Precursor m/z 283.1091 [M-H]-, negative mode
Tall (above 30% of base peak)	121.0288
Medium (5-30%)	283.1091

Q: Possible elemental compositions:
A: C16H16N2O3 (+1.0 ppm), C9H16N8OS (-1.4 ppm), C13H20ClF3O (+3.2 ppm), C11H17ClN6O (+4.0 ppm); 16 CHNOPSFCl formulas within 5 ppm
Q: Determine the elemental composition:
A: C16H16N2O3
Q: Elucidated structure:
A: O=C(NCCCOC(=O)c1ccccc1)c1ccncc1
Q: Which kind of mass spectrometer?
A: Orbitrap ID-X
Q: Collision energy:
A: NCE 45
